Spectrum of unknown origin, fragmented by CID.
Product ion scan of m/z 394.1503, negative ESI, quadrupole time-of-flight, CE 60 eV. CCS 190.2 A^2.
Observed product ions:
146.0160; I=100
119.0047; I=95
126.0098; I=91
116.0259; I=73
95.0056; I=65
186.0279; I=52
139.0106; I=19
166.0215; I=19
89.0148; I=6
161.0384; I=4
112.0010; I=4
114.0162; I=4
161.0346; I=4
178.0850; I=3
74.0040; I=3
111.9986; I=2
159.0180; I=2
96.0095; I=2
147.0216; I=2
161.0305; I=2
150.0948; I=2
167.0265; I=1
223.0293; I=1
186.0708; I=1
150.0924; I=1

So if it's [M-H]-, the molecule itself is 394.1503 + 1.0073 = 395.1576 Da.
Accurate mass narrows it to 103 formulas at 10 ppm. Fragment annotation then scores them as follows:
C20H24ClF2N3O -0.1 ppm, 98%
C19H24F2N3O2P +0.4 ppm, 99%
C18H20F3N5O2 +1.7 ppm, 100%
Fragments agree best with C18H20F3N5O2, which has 10 rings plus double bonds and a +1.7 ppm error.
Fragments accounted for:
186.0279 C7H3F3N3-, loss of C11H16N2O2
166.0215 C7H2F2N3-, loss of C11H17FN2O2
146.0160 C7HFN3-, loss of C11H18F2N2O2
116.0259 C6H2N3-, loss of C12H17F3N2O2
The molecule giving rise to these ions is FC(F)(F)c1ccc2nnc(CNC(=O)C3CC(=O)N(C4CCCC4)C3)n2c1 (C18H20F3N5O2).
